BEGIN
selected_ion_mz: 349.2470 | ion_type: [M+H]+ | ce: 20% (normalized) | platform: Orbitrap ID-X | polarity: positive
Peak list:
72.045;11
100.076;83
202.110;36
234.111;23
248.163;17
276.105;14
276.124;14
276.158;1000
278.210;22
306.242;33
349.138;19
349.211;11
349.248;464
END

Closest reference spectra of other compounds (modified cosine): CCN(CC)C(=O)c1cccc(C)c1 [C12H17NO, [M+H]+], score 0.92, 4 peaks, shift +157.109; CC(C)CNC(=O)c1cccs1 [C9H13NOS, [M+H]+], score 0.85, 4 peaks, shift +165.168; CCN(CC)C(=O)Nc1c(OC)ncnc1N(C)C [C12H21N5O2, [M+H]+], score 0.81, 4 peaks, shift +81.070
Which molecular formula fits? C16H28N8O
Main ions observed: 306.242 C15H28N7+; 276.158 C12H18N7O+; 202.110 C10H12N5+; 100.076 C5H10NO+
Which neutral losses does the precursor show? CHNO (isocyanic acid) to 306.242; C4H11N (diethylamine) to 276.158
Output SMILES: CCN(CC)C(=O)CN(C#N)c1nc(NC(C)C)nc(NC(C)C)n1
